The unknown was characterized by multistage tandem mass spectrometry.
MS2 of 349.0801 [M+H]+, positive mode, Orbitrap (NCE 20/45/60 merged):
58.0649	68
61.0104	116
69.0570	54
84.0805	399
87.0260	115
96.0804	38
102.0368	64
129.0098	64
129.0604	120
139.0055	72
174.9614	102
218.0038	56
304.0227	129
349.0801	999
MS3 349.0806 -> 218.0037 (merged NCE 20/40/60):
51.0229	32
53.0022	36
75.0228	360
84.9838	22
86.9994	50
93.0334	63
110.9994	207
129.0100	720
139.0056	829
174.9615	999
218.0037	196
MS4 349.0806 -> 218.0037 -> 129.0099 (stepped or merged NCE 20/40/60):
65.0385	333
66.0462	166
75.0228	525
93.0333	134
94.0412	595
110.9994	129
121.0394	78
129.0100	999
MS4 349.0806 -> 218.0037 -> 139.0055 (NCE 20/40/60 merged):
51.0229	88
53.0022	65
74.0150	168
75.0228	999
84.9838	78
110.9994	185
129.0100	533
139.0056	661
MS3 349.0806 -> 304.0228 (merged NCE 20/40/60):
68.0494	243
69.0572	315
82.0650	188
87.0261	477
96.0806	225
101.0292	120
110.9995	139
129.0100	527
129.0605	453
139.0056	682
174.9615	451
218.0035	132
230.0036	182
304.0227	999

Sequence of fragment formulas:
C14H22ClN2O2S2+ -(C6H13NS)-> C8H9ClNO2S+
C14H22ClN2O2S2+ -(C2H7N)-> C12H15ClNO2S2+
Which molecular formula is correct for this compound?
C14H21ClN2O2S2
What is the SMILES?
CN(C)CC1CSCCCN1S(=O)(=O)c1cccc(Cl)c1
